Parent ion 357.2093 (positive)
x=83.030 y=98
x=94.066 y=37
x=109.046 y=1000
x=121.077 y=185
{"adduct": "[M+H]+", "formula": "C20H25FN4O", "precursor_ion": "C20H26FN4O+", "fragments": "109.046 C7H6F+", "rdbe": "10", "smiles": "O=C(NC1CCN(Cc2ccc(F)cc2)CC1)C1CCCc2[nH]ncc21", "instrument": "Bruker timsTOF Pro 2", "collision_energy": "60 eV", "ccs": "188.3"}
